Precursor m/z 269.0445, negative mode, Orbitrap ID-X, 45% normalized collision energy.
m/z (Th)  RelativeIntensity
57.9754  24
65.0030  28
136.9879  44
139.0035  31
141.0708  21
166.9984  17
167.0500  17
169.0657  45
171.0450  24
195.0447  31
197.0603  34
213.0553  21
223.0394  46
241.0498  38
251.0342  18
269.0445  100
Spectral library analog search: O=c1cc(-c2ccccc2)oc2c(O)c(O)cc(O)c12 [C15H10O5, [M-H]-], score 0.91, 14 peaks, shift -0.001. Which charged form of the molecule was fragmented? [M-H]-. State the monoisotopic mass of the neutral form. 270.0528. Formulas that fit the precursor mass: C8H13ClF2N4S (+0.1 ppm), C16H11FOS (+1.2 ppm), C15H10O5 (-3.9 ppm); 19 CHNOPSFCl formulas within 5 ppm. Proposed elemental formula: C15H10O5. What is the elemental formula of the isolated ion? C15H9O5-. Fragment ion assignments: 251.0342 C15H7O4-; 241.0498 C14H9O4-; 223.0394 C14H7O3-. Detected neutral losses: H2O (water) to 251.0342, CO (carbon monoxide) to 241.0498. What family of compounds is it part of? Phenylpropanoids and polyketides > Flavonoids > Flavones. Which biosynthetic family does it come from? Shikimates and Phenylpropanoids > Flavonoids. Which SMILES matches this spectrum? O=c1cc(-c2ccccc2)oc2cc(O)c(O)c(O)c12. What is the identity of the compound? baicalein. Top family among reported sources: Lamiaceae.
